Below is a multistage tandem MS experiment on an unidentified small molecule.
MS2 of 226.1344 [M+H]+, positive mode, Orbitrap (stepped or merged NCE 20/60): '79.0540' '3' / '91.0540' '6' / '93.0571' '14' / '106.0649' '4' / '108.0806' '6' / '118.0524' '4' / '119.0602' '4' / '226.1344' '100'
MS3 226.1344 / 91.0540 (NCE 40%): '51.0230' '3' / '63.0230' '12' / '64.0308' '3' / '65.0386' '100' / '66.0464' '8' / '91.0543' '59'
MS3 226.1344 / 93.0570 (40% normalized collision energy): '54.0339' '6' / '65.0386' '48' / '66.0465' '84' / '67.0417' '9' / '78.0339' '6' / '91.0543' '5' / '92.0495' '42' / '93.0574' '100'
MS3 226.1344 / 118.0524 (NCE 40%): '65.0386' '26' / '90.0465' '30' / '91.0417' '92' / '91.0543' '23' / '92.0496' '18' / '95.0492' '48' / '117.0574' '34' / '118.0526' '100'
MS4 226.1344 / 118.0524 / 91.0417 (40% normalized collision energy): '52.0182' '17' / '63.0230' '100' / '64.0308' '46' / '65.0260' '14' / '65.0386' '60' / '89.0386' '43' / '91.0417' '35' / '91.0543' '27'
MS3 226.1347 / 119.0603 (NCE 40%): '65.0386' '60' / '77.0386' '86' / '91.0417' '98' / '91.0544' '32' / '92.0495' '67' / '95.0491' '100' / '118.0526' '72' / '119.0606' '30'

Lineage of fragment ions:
C14H16N3+, minus C8H9N2 gives C6H7N+
C14H16N3+, minus C7H10N gives C7H6N2+, minus CHN gives C6H5N+
C14H16N3+, minus C7H9N gives C7H7N2+
{"formula": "C14H15N3", "class": "Benzenoids > Benzene and substituted derivatives > Aniline and substituted anilines", "smiles": "Cc1cc(C2CC2)nc(Nc2ccccc2)n1", "name": "Cyprodinil"}
